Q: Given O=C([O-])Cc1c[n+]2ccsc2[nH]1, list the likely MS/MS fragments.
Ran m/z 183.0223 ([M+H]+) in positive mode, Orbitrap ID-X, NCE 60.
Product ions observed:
strong [over 30%]: 111.0008; 137.0165 [C6H5N2S+]
medium [5 to 30%]: 58.9948
weak [up to 5%]: 110.0056
